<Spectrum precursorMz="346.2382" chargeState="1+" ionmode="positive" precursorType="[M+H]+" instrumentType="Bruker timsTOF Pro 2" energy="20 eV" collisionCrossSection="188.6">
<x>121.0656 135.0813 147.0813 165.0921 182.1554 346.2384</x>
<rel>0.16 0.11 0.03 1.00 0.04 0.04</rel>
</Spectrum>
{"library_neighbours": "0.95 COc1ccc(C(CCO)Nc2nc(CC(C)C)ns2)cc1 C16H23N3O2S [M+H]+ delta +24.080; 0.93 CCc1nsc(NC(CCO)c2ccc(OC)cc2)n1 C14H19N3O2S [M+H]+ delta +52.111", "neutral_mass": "345.2304", "formula": "C21H31NO3", "precursor_ion": "C21H32NO3+", "fragments": "182.1554 C11H20NO+, 165.0921 C10H13O2+, 147.0813 C10H11O+, 135.0813 C9H11O+, 121.0656 C8H9O+", "smiles": "COc1ccc(C(CCO)NC(=O)C2CCCC3CCCCC32)cc1"}
